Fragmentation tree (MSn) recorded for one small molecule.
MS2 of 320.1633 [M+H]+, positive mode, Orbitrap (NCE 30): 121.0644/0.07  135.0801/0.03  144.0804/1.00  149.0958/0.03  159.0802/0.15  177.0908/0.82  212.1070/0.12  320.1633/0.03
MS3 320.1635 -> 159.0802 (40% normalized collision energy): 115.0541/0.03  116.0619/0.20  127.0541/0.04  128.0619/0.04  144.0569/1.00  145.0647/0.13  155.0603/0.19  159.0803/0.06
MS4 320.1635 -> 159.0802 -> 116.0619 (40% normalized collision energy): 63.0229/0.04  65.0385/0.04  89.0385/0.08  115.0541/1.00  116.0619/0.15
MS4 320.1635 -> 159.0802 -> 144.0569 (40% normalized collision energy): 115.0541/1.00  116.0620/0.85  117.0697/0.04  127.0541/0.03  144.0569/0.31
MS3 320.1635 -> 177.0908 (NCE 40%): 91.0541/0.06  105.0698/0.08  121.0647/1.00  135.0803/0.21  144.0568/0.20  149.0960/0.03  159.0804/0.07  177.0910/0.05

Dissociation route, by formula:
C21H22NO2+ -(C10H11NO)-> C11H11O+ -(C2H3O)-> C9H8+
C21H22NO2+ -(C10H11NO)-> C11H11O+ -(CH3)-> C10H8O+
C21H22NO2+ -(C10H9N)-> C11H13O2+
FORMULA	C21H21NO2
SMILES	COc1ccc(CCCC(=O)Nc2ccc3ccccc3c2)cc1
